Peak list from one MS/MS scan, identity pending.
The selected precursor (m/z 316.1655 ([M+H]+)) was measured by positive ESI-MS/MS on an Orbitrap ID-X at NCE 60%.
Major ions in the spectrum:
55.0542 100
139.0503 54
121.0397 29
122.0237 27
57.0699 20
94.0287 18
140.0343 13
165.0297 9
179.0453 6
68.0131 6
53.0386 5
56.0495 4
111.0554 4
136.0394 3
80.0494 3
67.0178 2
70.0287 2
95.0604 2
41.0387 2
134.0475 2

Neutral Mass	315.1583
Precursor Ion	C17H22N3O3+
Formula	C17H21N3O3
Groups	amide; pyridine
Smiles	CC(C)(C)c1cc(NC(=O)c2ccnc(OCC3CC3)c2)on1
